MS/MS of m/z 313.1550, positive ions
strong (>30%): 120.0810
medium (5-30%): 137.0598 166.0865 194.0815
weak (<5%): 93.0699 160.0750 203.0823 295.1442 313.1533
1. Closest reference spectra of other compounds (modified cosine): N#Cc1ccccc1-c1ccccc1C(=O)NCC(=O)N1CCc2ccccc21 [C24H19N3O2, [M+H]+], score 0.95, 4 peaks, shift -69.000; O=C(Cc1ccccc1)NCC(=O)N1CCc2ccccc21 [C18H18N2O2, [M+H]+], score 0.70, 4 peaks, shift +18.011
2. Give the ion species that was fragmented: [M+H]+
3. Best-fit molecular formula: C18H20N2O3
4. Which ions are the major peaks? 194.0815 C10H12NO3+, 166.0865 C9H12NO2+, 137.0598 C8H9O2+, 120.0810 C8H10N+
5. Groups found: amide, benzene ring, furan
6. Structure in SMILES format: C(C)(C)c1ccoc1C(=O)NCC(=O)N1Cc2ccccc2C1
7. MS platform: Bruker timsTOF Pro 2
8. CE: 20 eV
9. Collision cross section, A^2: 179.2
